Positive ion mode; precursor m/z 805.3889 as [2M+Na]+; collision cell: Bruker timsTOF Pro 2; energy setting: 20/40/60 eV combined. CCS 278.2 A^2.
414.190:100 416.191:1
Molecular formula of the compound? C22H25N5O2.
